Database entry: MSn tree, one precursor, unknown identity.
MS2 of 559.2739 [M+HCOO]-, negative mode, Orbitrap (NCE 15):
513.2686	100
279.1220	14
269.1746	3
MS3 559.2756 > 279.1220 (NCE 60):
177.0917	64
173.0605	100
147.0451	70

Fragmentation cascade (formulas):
C27H43O12- -(C12H24O7)-> C15H19O5-
Molecular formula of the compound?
C26H42O10
Is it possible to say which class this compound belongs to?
Fatty acyl glycosides
SMILES:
C1(O)C(CO)OC(OCCC2(C)CCC34OC3(C2)C(O)CC2C(C)(C(=O)O)CCCC24C)C(O)C1O
